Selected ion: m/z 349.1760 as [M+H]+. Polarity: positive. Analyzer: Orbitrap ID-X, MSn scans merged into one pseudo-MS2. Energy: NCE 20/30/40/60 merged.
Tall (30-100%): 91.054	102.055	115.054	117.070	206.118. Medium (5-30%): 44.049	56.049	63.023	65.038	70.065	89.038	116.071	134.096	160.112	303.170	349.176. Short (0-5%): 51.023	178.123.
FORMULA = C18H24N2O5
SMILES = CC(NC(CCc1ccccc1)C(=O)O)C(=O)N1CCCC1C(=O)O
NAME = Enalaprilat
